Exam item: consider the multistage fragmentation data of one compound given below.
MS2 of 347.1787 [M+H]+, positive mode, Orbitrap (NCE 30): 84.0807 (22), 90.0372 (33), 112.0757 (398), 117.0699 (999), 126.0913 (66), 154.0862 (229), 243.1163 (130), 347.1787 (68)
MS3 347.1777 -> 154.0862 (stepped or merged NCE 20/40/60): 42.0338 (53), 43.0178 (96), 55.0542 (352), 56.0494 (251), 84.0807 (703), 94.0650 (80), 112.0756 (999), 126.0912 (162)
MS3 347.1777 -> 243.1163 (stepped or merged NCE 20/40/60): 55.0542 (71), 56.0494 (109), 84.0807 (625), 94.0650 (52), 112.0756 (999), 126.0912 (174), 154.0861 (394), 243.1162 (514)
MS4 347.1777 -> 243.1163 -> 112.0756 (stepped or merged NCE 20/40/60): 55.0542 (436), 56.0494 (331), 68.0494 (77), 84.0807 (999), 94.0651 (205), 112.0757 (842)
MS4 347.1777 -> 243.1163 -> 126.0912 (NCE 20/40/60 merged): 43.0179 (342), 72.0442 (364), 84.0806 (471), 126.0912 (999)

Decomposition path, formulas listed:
C19H27N2O2S+ -(C11H15NS)-> C8H12NO2+
C19H27N2O2S+ -(C8H8)-> C11H19N2O2S+ -(C5H9NOS)-> C6H10NO+
C19H27N2O2S+ -(C8H8)-> C11H19N2O2S+ -(C4H7NOS)-> C7H12NO+
FORMULA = C19H26N2O2S
SMILES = CC(=O)N1CCC(C(=O)N2CCSC(c3ccccc3)CC2)CC1
